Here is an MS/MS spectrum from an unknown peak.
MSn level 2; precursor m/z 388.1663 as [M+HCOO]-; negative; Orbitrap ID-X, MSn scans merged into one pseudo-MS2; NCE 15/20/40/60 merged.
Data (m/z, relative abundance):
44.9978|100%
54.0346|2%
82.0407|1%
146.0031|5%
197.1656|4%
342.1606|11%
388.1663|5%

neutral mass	343.1678
precursor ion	C15H26N5O5S-
fragments	342.1606 C14H24N5O3S-, 197.1656 C11H21N2O-, 146.0031 C3H4N3O2S-
neutral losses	CH2O2 (formic acid from the adduct) to 342.1606
formula	C14H25N5O3S
rdbe	5
groups	amide; sulfonamide; piperidine
smiles	Cn1nncc1S(=O)(=O)N1CCCC(CNC(=O)C(C)(C)C)C1
